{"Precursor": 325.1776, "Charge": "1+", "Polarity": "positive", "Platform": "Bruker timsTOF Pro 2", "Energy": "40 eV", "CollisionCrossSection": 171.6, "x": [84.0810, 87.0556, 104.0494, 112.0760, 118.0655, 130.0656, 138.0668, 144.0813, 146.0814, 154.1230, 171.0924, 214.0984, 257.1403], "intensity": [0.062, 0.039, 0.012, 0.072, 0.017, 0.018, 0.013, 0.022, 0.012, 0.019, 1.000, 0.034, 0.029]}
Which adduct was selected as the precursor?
[M+H]+
Which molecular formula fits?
C17H20N6O
Elucidated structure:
O=C(NCCc1ccn(-c2ccccc2)n1)NCCn1ccnc1
